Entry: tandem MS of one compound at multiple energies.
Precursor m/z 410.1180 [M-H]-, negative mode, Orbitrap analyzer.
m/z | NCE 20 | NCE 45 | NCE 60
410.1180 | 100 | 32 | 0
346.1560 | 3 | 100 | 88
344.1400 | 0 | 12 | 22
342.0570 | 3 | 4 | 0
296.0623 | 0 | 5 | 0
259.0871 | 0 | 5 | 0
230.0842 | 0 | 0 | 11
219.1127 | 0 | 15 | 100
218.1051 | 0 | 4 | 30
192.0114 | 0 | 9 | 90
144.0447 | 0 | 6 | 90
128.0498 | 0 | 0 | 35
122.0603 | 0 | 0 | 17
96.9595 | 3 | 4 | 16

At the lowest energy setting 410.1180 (C21H20N3O4S-) is the base peak; at the highest, 219.1127 (C12H15N2O2-) is.
Major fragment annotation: 219.1127 C12H15N2O2-, 218.1051 C12H14N2O2-, 192.0114 C9H6NO2S-, 96.9595 HO4S-
Q: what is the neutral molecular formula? C21H21N3O4S
Compound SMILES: O=C(Cc1ccc(NS(=O)(=O)c2cccc3cccnc23)cc1)N1CCOCC1
